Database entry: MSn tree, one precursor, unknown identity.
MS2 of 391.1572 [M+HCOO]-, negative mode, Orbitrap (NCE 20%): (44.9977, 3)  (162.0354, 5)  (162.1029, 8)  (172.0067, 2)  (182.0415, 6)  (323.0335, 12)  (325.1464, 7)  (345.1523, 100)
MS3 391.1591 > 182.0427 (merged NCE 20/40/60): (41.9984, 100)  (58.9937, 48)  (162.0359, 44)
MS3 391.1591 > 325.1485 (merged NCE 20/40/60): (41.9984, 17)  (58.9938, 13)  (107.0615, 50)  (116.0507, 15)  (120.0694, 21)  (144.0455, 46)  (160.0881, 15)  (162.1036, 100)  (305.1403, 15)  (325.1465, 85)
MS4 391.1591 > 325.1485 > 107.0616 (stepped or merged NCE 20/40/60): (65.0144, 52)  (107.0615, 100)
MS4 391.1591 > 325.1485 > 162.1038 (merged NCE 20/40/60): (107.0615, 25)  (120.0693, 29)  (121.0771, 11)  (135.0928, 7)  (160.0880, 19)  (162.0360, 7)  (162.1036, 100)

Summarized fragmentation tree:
C19H21F2N4O3- -(C10H15N3O2)-> C9H6F2NO-
Best-fit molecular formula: C18H20F2N4O
Enter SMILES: C1CC1c1cc2n(n1)CCN(C(=O)NC(c1ccccc1)C(F)F)C2
